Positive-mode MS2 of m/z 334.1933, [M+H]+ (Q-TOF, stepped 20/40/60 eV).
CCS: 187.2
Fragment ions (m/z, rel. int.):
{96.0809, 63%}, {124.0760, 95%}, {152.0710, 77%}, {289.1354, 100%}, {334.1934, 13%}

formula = C18H24FN3O2
smiles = CCCc1nc(C)c(C(=O)NCC(c2cccc(F)c2)N(C)C)o1
